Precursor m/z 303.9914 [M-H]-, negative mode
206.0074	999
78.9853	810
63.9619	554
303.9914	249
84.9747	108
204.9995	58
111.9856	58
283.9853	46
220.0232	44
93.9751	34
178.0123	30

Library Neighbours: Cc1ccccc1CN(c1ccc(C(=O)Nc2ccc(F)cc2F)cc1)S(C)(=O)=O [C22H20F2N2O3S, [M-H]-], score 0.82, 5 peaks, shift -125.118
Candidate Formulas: C13H8Cl2F3N (+0.3 ppm), C8H8ClN5O4S (+0.4 ppm), C12H2F3N5S (+1.2 ppm), C11H9F2NO3S2 (-1.7 ppm), C9H4ClN9S (-4.0 ppm); 31 CHNOPSFCl formulas within 5 ppm
Formula: C11H9F2NO3S2
Fragments: 283.9853 C11H7FNO3S2-, 206.0074 C10H5FNOS-, 204.9995 C10H4FNOS-, 78.9853 CH3O2S-, 63.9619 O2S-
Smiles: CS(=O)(=O)Nc1sccc1Oc1ccc(F)cc1F
Instrument: Orbitrap ID-X
Collision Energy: stepped or merged NCE 20/30/60
